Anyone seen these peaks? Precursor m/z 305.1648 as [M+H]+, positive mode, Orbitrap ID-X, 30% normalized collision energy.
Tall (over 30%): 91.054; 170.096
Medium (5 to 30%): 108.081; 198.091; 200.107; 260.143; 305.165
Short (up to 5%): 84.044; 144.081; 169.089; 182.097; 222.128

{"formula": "C20H20N2O", "smiles": "Cc1[nH]c2ccccc2c1C1CCC(=O)N1Cc1ccccc1", "name": "1-benzyl-5-(2-methyl-1H-indol-3-yl)-2-pyrrolidinone"}
